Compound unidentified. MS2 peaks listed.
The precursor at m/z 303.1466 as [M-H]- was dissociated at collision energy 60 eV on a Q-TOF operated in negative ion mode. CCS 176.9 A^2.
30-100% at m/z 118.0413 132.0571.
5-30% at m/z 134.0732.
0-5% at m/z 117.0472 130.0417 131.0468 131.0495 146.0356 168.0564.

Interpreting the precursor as [M-H]- gives M = 303.1466 + 1.0073, i.e. 304.1539 Da.
Formula: C15H20N4O3, +1.1 ppm, RDBE 8 (one of 22 candidates at 10 ppm).
My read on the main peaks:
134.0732 C7H8N3-, loss of C8H11NO3
132.0571 C7H6N3-, loss of C8H13NO3
118.0413 C6H4N3-, loss of C9H15NO3
Rough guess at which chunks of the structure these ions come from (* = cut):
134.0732 *Nc1nccnc1C1CC1
132.0571 *Nc1nccnc1C1CC1
It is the C15H20N4O3 compound drawn as c1cnc(C2CC2)c(NC(=O)C2CC(=O)N(CCOC)C2)n1.
